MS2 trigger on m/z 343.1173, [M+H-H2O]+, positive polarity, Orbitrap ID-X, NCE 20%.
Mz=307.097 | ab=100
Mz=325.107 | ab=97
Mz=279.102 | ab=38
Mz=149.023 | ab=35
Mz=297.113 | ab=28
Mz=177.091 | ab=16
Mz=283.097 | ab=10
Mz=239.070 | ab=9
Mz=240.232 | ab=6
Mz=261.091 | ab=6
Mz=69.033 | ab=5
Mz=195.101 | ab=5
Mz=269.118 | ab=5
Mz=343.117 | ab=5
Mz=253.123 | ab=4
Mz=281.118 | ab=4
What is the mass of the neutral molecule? 360.1209. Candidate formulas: C19H20O7 (-0.9 ppm), C13H21FN6OS2 (+1.0 ppm), C16H20F3N2O2P (-2.4 ppm), C8H16F4N10S (-2.9 ppm), C12H17F5N4O3 (-4.1 ppm); 53 CHNOPSFCl formulas within 5 ppm. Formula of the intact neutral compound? C19H20O7. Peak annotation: 325.107 C19H17O5+; 307.097 C19H15O4+; 297.113 C18H17O4+; 283.097 C17H15O4+; 279.102 C18H15O3+; 239.070 C15H11O3+; 177.091 C11H13O2+; 149.023 C8H5O3+. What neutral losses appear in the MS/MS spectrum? H2O (water) to 325.107; H4O2 (two waters) to 307.097. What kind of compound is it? Tetralins. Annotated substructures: ketone, phenol, alcohol, benzene ring, epoxide. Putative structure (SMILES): CC1CC(=O)C2C(O)(C1)CC(O)C13OC21C(=O)c1cccc(O)c1C3O.
